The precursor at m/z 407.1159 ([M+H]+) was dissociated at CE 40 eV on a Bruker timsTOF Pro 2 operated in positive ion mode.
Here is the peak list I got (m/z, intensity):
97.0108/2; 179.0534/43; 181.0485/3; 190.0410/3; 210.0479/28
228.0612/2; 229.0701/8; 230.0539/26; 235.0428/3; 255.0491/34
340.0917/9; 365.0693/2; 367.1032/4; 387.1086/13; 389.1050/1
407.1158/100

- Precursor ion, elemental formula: C19H18F3N4OS+
- Neutral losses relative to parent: FH (hydrogen fluoride) to 387.1086
- What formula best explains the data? C19H17F3N4OS
- RDB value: 12
- Identify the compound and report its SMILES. CC1CCc2sc(C(=O)Nc3ccc(-n4cncn4)cc3C(F)(F)F)cc2C1
